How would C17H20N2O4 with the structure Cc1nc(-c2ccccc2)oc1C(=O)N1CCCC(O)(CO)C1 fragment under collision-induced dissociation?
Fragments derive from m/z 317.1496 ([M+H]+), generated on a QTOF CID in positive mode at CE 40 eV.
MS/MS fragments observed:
317.1502 34
186.0562 41
160.0767 11
158.0611 68
130.0662 100
114.0928 3
112.0770 3
105.0343 50
104.0501 15
96.0815 8
84.0811 4
77.0392 6
